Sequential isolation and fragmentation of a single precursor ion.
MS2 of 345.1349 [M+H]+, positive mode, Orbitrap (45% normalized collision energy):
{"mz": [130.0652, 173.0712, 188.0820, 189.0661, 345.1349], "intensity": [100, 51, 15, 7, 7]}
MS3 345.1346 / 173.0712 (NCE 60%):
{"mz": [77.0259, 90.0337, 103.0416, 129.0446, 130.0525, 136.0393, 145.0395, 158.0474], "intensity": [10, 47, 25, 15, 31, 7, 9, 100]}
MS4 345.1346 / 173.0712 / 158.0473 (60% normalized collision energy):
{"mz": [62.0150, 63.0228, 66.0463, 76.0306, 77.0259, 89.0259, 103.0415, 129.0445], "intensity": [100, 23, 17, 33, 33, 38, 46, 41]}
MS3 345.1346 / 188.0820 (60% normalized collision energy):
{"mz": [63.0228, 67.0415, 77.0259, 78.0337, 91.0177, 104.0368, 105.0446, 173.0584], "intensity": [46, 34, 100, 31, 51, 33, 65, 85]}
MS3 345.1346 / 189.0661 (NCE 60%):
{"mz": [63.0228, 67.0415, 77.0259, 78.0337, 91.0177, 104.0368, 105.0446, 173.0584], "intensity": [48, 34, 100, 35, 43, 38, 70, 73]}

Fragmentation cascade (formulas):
C20H17N4O2+, minus C10H7NO gives C10H10N3O+
- What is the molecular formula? C20H16N4O2
- Molecular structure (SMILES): CCc1nc2cc(-c3noc(Cc4c[nH]c5ccccc45)n3)ccc2o1
- Can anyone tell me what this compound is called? 2-ETHYL-5-{5-[(1H-INDOL-3-YL)METHYL]-1,2,4-OXADIAZOL-3-YL}-1,3-BENZOXAZOLE
